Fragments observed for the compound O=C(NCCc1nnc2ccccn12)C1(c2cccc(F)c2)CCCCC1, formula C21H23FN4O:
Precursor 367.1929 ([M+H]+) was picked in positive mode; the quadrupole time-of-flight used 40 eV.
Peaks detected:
strong (>30%): 163.098 [C8H11N4+] 146.072 [C8H8N3+] 109.045 [C7H6F+]
medium (5-30%): 177.108 [C12H14F+] 173.082 [C9H9N4+] 135.062 [C9H8F+] 134.072 [C7H8N3+] 93.045 81.070 [C6H9+]
weak (<5%): 133.064 [C9H9O+] 94.053
Collision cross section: 179.7
